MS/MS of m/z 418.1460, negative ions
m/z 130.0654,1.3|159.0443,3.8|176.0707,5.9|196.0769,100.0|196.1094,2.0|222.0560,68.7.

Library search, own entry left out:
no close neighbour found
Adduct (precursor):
[M-H]-
Q: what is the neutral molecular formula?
C25H22FNO4
Precursor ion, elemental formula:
C25H21FNO4-
RDB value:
15
Groups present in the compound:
carboxylic acid; carbamate; benzene ring; aryl fluoride
Structural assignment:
CC(Cc1ccccc1F)(NC(=O)OCC1c2ccccc2-c2ccccc21)C(=O)O
Instrument:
Orbitrap ID-X
Which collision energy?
NCE 15
